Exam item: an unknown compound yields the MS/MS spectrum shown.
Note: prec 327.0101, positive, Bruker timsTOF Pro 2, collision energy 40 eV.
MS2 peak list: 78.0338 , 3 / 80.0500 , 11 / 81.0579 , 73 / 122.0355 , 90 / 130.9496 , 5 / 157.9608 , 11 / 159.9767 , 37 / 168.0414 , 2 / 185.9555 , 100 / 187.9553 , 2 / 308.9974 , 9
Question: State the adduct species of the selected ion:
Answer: [M+H]+
Question: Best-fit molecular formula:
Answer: C11H11BrN4O3
Question: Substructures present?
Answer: carboxylic acid, amide, pyrazole, aryl bromide
Question: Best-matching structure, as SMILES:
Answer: Cn1cc(Br)cc1C(=O)Nc1ccn(CC(=O)O)n1
